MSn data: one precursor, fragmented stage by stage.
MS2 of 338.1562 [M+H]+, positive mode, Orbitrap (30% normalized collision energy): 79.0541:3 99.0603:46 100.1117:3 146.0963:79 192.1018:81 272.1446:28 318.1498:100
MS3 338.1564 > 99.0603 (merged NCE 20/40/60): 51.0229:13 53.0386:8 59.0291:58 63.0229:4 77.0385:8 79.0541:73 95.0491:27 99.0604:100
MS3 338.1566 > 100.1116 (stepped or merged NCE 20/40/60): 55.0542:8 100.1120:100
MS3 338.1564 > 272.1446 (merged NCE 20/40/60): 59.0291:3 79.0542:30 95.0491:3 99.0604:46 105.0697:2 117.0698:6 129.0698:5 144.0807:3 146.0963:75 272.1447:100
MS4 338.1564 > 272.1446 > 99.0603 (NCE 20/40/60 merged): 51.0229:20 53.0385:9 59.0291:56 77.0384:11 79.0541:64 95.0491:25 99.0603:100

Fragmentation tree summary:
C18H22F2NO3+ -(C12H14FNO3)-> C6H8F+
C18H22F2NO3+ -(C12H8F2O3)-> C6H14N+
C18H22F2NO3+ -(CH3FO2)-> C17H19FNO+ -(C11H11NO)-> C6H8F+
1. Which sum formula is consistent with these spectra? C18H21F2NO3
2. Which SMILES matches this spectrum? O=C(C1CCC(F)(F)CC1)N1CCC(C(=O)O)(c2ccccc2)C1
3. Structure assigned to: 1-(4,4-difluorocyclohexanecarbonyl)-3-phenylpyrrolidine-3-carboxylic acid
